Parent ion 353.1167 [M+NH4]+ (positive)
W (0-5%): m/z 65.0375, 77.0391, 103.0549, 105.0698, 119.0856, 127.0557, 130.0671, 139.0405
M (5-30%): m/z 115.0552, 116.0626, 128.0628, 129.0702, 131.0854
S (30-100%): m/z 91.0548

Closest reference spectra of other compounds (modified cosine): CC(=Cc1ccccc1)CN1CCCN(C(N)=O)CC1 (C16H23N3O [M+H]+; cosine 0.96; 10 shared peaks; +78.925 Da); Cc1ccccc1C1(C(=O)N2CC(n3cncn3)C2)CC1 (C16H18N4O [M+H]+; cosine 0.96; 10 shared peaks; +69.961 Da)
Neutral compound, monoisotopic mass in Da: 335.0827
What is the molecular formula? C16H17NO5S
Translate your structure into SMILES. c1(C(=O)O)oc(S(=O)(=O)NC2(c3ccccc3C)CC2)cc1C
Instrument: Bruker timsTOF Pro 2
Which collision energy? 60 eV
Collision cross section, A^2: 175.1
